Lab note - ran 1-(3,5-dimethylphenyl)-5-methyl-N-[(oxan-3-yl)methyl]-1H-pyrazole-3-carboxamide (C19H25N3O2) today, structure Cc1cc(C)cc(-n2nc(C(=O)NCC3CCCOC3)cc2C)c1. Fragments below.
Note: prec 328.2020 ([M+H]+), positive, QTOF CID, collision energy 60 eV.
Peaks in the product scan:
79.0549 3 C6H7+
91.0549 6 C7H7+
105.0707 5 C8H9+
115.0551 12
117.0709 10
130.0658 4
142.0674 6
143.0743 13
144.0816 14
146.0974 3
155.0613 31
158.0971 8
168.0747 3
169.0769 100 C11H9N2+
170.0844 87 C11H10N2+
183.0927 4 C12H11N2+
198.0798 6 C12H10N2O+
212.1195 4 C13H14N3+
213.1034 82 C13H13N2O+
